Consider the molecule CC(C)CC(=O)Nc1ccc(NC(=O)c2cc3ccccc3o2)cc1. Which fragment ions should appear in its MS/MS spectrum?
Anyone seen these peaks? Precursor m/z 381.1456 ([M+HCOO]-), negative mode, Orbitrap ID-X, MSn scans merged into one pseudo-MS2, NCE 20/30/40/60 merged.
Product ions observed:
44.9977  2, 105.0459  11 <C6H5N2->, 117.0340  23 <C8H5O->, 133.0408  54 <C7H5N2O->, 173.0356  2 <C9H5N2O2->, 217.0981  100 <C12H13N2O2->, 335.1397  42 <C20H19N2O3->
